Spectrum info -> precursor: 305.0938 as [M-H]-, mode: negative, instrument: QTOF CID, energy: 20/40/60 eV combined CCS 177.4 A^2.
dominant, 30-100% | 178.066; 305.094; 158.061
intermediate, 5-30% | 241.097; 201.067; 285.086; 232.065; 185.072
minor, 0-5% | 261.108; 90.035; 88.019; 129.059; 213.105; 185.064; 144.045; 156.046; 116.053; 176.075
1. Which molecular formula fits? C15H15FN2O4
2. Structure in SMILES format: O=C(NC1(C(=O)O)CC1)c1cc(N2CCCC2=O)ccc1F
